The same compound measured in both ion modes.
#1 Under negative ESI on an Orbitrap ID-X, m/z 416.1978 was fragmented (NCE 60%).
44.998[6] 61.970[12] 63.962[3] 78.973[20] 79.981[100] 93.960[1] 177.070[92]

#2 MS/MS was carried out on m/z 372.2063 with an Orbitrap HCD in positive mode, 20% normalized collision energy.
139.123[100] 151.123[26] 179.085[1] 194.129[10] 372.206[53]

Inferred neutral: 371.1996 from 416.1978 as [M+HCOO]-, 371.1990 from 372.2063 as [M+H]+
- So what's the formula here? C16H29N5O3S
- Interpreted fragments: from the [M+H]+ precursor, 194.129 C10H16N3O+, 151.123 C9H15N2+, 139.123 C8H15N2+
- Structural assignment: CCc1nn(C)c(CC)c1CNC(=O)N1CCC(CS(N)(=O)=O)CC1
